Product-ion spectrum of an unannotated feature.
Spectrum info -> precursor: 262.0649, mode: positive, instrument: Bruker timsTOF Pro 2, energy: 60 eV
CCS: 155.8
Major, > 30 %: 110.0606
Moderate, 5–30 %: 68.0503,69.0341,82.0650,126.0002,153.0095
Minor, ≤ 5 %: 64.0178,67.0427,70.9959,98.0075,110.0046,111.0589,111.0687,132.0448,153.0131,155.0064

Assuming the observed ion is [M+H]+, M is 262.0649 - 1.0073 = 261.0576 Da.
Formula: C12H11N3O2S, +1.6 ppm, RDBE 9 (one of 31 candidates at 10 ppm).
Working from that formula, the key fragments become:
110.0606 C6H8NO+, loss of C6H4N2OS
82.0650 C5H8N+, loss of C7H4N2O2S
68.0503 C4H6N+, loss of C8H6N2O2S
The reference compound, Cc1nc(Cn2cnc3ccsc3c2=O)oc1C, has the formula C12H11N3O2S.
